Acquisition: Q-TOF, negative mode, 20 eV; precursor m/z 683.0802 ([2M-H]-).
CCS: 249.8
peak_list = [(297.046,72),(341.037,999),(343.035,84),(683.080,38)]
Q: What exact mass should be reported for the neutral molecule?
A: 342.0441
Q: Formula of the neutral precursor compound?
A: C14H15ClN2O4S
